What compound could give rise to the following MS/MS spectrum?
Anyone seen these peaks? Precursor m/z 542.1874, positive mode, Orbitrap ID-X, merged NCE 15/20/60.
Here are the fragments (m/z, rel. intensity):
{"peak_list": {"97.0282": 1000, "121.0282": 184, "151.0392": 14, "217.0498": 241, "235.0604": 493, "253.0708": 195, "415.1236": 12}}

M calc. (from [M+NH4]+): 542.1874 - 18.0338 = 524.1536 Da
My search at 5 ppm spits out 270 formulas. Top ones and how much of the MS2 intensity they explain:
C21H28F3N2O8P +0.1 ppm, 100%
C20H25ClN8O7 +0.2 ppm, 100%
C19H25N8O8P +0.5 ppm, 100%
C25H32O8S2 -0.5 ppm, 100%
C24H28O13 +1.1 ppm, 100%
Tied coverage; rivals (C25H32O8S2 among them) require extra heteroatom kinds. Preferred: C24H28O13, +1.1 ppm, RDBE 11.
Annotated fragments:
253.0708 C12H13O6+, loss of C12H19NO7
235.0604 C12H11O5+, loss of C12H21NO8
217.0498 C12H9O4+, loss of C12H23NO9
121.0282 C7H5O2+, loss of C17H27NO11
97.0282 C5H5O2+, loss of C19H27NO11
Annotated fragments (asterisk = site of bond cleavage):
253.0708 *C1OCC(O)(COC(=O)c2ccc(O)cc2)C1O
121.0282 *C(=O)c1ccc(O)cc1
Class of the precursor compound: Carbohydrates and carbohydrate conjugates
Assigned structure O=C(OCC1(O)COC(OC2C(Oc3ccc(O)cc3)OC(CO)C(O)C2O)C1O)c1ccc(O)cc1; molecular formula C24H28O13.
Any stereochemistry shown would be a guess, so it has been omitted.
